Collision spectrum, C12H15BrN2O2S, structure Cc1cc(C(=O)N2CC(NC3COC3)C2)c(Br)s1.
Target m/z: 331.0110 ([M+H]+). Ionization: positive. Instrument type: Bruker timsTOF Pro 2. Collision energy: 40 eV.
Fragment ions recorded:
82.066=3;96.003=8;174.921=10;202.916=100.
